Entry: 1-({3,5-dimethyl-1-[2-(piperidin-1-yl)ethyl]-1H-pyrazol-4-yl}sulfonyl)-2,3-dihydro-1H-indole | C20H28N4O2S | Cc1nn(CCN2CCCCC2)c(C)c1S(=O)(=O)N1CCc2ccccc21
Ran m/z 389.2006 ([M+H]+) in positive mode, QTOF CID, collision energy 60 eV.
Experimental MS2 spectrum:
(84.082 55) (98.098 577) (112.113 1000) (118.066 25) (125.108 48) (207.174 37)
Ion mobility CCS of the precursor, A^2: 194.1
